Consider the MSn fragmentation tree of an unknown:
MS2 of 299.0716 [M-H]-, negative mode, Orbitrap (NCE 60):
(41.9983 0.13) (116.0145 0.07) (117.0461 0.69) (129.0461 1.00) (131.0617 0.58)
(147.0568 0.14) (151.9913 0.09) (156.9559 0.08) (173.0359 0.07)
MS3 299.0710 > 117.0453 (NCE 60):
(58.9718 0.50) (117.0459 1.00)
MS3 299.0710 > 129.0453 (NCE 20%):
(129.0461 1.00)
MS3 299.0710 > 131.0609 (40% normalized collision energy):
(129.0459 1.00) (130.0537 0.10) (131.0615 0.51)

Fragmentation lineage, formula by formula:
C15H12ClN4O- -(C8H7ClN2O)-> C7H5N2-
C15H12ClN4O- -(C7H7ClN2O)-> C8H5N2-
C15H12ClN4O- -(C7H5ClN2O)-> C8H7N2-
1. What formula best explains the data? C15H13ClN4O
2. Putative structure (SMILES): O=C(Cc1c[nH]c2ncccc12)NCc1cc(Cl)ccn1
